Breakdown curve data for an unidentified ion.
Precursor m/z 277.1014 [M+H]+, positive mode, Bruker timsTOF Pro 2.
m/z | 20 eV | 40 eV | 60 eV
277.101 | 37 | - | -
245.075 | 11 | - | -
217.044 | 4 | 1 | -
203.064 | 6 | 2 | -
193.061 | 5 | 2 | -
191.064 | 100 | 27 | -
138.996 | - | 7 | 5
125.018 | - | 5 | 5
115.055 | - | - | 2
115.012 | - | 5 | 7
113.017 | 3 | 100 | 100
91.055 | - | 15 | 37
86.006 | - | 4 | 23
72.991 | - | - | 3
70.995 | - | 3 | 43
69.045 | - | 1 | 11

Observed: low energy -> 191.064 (C10H11N2S+) base peak; high energy -> 113.017 (C4H5N2S+) base peak.
FORMULA	C14H16N2O2S
SMILES	COCCC(=O)Nc1nc(Cc2ccccc2)cs1
NAME	N-(4-benzyl-1,3-thiazol-2-yl)-3-methoxypropanamide
